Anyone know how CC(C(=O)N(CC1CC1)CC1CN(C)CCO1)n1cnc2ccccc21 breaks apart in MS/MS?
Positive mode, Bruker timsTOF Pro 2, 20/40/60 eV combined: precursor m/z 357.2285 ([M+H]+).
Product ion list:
72.082 2
84.081 5
100.076 3
112.076 35
112.113 3
114.092 8
119.061 5
145.076 6
173.108 5
239.176 8
357.229 100
CCS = 187.9
